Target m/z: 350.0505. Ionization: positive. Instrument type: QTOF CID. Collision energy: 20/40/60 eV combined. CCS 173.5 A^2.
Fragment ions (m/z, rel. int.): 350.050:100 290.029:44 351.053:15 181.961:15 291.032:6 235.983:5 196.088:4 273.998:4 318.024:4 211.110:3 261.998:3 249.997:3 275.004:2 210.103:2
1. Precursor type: [M+H]+
2. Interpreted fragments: 318.024 C14H13BrN3O+, 290.029 C13H13BrN3+, 273.998 C12H9BrN3+, 235.983 C9H7BrN3+, 196.088 C12H10N3+
3. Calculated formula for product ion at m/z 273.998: C12H9BrN3+
4. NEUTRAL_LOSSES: CH4O (methanol) to 318.024
5. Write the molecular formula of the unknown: C15H16BrN3O2
6. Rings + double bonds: 9
7. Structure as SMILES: COC(=O)C1CCc2nnc(-c3cccc(Br)c3)n2CC1
